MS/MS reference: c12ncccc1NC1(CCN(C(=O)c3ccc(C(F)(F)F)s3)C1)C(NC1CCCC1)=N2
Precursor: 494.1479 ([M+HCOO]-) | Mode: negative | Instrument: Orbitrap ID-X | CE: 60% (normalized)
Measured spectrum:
41.9981 41 CNO-
150.9829 999 C5H2F3S-
173.0825 24 C9H9N4-
201.1140 33 C11H13N4-
208.0039 26
211.0618 120 C11H7N4O-
227.1293 46
239.1296 93 C14H15N4-
240.1252 27 C13H14N5-
241.1451 181 C14H17N4-
268.1198 77 C14H14N5O-
363.0522 50
